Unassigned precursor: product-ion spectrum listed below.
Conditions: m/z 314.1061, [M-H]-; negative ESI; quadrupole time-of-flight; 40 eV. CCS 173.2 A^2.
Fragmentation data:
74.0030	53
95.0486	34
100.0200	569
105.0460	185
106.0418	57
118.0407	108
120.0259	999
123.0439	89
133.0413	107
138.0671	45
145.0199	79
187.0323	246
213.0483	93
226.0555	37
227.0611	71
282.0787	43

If [M-H]- is correct, the neutral compound is 314.1061 + 1.0073 = 315.1134 Da.
Of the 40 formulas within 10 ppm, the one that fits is C15H14FN5O2 (+0.7 ppm, RDBE 11).
With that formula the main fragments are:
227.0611 C13H8FN2O-, loss of C2H5N3O
213.0483 C12H6FN2O-, loss of C3H7N3O
187.0323 C10H4FN2O-, loss of C5H9N3O
145.0199 C8H2FN2-, loss of C7H11N3O2
120.0259 C7H3FN-, loss of C8H10N4O2
118.0407 C6H4N3-, loss of C9H9FN2O2
105.0460 C6H5N2-, loss of C9H8FN3O2
Output: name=2-fluoro-5-[(3S,4S)-3-methoxy-4-(1H-1,2,3-triazol-4-yl)pyrrolidine-1-carbonyl]benzonitrile; formula=C15H14FN5O2; smiles=COC1CN(C(=O)c2ccc(F)c(C#N)c2)CC1c1c[nH]nn1
